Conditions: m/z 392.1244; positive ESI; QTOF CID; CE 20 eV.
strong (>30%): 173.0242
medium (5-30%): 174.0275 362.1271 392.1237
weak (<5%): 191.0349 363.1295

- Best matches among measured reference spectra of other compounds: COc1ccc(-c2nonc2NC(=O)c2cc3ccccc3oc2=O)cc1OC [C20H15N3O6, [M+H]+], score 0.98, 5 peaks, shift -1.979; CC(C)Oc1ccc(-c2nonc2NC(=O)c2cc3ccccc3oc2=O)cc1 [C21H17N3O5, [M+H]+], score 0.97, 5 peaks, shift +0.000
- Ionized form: [M+H]+
- Neutral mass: 391.1168
- Candidate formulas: C21H17N3O5 (+0.8 ppm), C13H22ClN7O3S (-5.7 ppm), C18H18F5NO3 (-9.1 ppm); 145 CHNOPSFCl formulas within 10 ppm
- Suggest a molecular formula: C21H17N3O5
- For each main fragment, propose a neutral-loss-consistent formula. 173.0242 C10H5O3+
- Which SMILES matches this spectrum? CCCOc1ccc(-c2nonc2NC(=O)c2cc3ccccc3oc2=O)cc1
